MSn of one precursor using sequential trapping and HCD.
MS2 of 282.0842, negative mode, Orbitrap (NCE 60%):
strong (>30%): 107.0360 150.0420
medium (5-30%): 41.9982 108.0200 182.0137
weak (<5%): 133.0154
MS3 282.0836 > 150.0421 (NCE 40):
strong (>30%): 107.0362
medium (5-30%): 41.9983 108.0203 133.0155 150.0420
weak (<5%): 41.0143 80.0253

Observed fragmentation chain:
C10H12N5O5- -(C5H8O4)-> C5H4N5O-
Q: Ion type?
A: [M-H]-
Q: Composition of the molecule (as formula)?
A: C10H13N5O5
Q: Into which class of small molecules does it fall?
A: Purine nucleosides
Q: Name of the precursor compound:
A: isoguanosine
Q: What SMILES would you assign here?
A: Nc1[nH]c(=O)nc2c1ncn2C1OC(CO)C(O)C1O
